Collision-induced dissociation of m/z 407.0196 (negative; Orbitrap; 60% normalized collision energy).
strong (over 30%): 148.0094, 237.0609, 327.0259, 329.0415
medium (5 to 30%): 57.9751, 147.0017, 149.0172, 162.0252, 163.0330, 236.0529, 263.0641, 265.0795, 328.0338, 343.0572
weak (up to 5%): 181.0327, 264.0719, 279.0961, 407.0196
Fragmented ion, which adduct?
[M-H]-
exact_mass_neutral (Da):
408.0272
What's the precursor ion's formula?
C17H15N2O4S3-
Annotate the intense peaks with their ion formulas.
329.0415 C16H13N2O2S2-, 328.0338 C16H12N2O2S2-, 327.0259 C16H11N2O2S2-, 181.0327 C9H9O2S-, 149.0172 C7H5N2S-, 148.0094 C7H4N2S-, 147.0017 C7H3N2S-
Composition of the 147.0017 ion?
C7H3N2S-
To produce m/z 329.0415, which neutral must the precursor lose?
CH2O2S
Provide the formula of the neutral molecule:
C17H16N2O4S3
What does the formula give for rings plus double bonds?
11
Functional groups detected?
aniline nitrogen, sulfonamide, benzene ring, thiazole
SMILES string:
CS(=O)(=O)c1nc2ccc(NS(=O)(=O)c3ccc4c(c3)CCC4)cc2s1
